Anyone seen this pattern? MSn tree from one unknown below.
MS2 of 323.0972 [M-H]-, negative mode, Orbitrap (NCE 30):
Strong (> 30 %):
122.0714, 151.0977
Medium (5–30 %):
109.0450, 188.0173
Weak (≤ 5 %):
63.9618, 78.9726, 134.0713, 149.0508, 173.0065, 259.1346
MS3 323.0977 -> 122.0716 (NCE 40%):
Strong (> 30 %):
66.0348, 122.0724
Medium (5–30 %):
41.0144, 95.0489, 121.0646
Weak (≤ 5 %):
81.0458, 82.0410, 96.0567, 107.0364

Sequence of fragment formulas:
C14H16FN4O2S- -(C8H8FNO2S)-> C6H8N3-
FORMULA: C14H17FN4O2S
SMILES: Cc1nc(C2CCCN2S(=O)(=O)Cc2cccc(F)c2)n[nH]1
NAME: 3-{1-[(3-FLUOROPHENYL)METHANESULFONYL]PYRROLIDIN-2-YL}-5-METHYL-4H-1,2,4-TRIAZOLE
